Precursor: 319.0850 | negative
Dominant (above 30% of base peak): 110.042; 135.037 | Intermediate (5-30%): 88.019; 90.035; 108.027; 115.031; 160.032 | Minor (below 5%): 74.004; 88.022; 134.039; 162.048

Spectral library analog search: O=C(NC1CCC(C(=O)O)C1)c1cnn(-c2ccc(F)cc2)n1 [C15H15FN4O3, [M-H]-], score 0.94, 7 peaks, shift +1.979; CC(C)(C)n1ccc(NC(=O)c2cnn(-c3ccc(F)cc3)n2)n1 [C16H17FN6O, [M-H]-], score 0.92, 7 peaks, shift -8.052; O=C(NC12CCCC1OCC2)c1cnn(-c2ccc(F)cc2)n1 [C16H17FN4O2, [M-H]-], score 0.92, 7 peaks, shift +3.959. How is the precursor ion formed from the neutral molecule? [M-H]-. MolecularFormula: C14H13FN4O4. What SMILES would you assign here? O=C(O)C1COCCN1C(=O)c1cnn(-c2ccc(F)cc2)n1. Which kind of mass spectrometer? Bruker timsTOF Pro 2. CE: 60 eV. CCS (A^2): 176.1.
